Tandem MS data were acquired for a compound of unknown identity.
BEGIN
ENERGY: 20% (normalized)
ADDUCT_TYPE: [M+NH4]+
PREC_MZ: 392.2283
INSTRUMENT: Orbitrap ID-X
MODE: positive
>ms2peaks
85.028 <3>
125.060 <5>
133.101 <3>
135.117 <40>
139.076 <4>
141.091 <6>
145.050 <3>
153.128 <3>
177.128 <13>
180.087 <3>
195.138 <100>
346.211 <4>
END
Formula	C18H30O8
Smiles	CCC=CCC1C(CC(=O)O)CCC1OC1OC(CO)C(O)C(O)C1O
Reported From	Perilla frutescens
